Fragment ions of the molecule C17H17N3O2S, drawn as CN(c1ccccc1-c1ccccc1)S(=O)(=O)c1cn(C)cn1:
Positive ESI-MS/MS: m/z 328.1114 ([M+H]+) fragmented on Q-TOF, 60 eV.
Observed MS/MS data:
# DOMINANT [30-100%]
165.0707 [C13H9+]	167.0739 [C12H9N+]	182.0970 [C13H12N+]
# INTERMEDIATE [5-30%]
104.0506 [C7H6N+]	117.0583	180.0816 [C13H10N+]	181.0886 [C13H11N+]
# MINOR [0-5%]
154.0743	155.0859 [C12H11+]
Collision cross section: 170.8
